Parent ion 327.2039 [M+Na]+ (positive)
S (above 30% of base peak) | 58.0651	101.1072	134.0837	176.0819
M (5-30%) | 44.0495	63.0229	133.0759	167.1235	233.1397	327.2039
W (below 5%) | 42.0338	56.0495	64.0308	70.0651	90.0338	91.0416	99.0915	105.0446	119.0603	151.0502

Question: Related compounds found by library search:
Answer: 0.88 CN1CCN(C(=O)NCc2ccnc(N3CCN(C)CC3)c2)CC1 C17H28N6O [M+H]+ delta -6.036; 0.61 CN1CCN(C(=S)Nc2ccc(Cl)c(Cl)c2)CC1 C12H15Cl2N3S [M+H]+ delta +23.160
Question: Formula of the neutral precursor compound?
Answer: C18H28N2O2
Question: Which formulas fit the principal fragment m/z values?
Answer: 134.0837 C8H10N2+; 101.1072 C5H13N2+; 99.0915 C5H11N2+; 91.0416 C6H5N+; 64.0308 C5H4+; 58.0651 C3H8N+; 56.0495 C3H6N+; 44.0495 C2H6N+
Question: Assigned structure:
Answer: Cc1ccccc1C(C)(C)CNC(=O)NC1CCCOCC1
Question: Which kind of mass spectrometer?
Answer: Orbitrap ID-X, MSn scans merged into one pseudo-MS2
Question: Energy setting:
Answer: merged NCE 20/30/40/60
